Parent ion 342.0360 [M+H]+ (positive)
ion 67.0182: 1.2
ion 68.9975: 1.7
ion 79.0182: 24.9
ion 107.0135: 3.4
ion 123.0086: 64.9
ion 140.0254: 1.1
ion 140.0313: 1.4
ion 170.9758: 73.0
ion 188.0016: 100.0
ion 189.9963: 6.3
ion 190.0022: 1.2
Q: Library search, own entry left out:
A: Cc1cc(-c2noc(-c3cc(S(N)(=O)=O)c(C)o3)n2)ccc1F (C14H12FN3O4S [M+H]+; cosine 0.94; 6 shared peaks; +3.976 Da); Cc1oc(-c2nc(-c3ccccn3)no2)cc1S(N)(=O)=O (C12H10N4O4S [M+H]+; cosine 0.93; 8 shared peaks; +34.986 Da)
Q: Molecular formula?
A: C13H9F2N3O4S
Q: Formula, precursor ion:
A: C13H10F2N3O4S+
Q: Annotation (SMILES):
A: c1(-c2cc(S(N)(=O)=O)c(C)o2)nc(-c2ccc(F)c(F)c2)no1
Q: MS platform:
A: Bruker timsTOF Pro 2
Q: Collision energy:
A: 40 eV
Q: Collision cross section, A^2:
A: 177.6
